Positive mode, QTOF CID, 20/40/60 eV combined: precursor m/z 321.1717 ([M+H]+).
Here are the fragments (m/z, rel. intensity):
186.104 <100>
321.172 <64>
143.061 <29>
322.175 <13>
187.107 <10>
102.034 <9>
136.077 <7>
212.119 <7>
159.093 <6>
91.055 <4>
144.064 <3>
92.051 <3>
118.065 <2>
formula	C19H20N4O
smiles	Cc1nc2ccccc2nc1N1CCN(c2ccccc2O)CC1
